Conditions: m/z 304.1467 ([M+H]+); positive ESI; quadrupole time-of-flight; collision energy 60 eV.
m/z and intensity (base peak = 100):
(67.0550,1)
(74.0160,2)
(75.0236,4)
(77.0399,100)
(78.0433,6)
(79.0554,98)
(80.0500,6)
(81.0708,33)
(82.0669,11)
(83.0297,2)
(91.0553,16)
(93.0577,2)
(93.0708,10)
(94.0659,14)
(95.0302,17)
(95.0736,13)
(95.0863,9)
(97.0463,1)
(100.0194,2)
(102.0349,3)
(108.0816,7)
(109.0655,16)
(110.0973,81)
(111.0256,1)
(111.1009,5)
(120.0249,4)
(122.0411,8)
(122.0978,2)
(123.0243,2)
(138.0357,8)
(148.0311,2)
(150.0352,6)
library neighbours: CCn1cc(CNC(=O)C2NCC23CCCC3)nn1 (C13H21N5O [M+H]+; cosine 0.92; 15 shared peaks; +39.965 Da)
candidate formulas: C13H19F2N3O3 (-0.1 ppm), C16H18FN3O2 (+3.7 ppm), C8H23ClFN7S (-4.6 ppm), C11H19ClFN7 (+6.5 ppm), C13H19F6N (-9.1 ppm); 29 CHNOPSFCl formulas within 10 ppm
formula: C16H18FN3O2
fragments: 110.0973 C7H12N+, 95.0863 C7H11+, 95.0736 C6H9N+, 82.0669 C5H8N+, 81.0708 C6H9+
smiles: O=C(NCc1noc2ccc(F)cc12)C1NCC12CCCC2
